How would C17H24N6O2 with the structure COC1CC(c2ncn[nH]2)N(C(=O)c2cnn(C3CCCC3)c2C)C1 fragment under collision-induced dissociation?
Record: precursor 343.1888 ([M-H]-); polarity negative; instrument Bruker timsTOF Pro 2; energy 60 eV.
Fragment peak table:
# Product m/z	rel. int. %	ion
108.0570	100	C5H6N3-
118.0408	23	C6H4N3-
135.0675	12	C6H7N4-
106.0426	12	C5H4N3-
107.0495	6
167.0943	5	C7H11N4O-
94.0410	3	C4H4N3-
122.0360	3	C5H4N3O-
